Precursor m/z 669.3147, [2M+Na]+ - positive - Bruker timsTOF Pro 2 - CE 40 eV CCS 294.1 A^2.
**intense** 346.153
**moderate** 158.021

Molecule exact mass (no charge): 323.1634. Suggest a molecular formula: C19H21N3O2. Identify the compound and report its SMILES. Cc1ccc(C(=O)N2CCN(CC3CC3)c3ccccc32)c(=O)[nH]1.
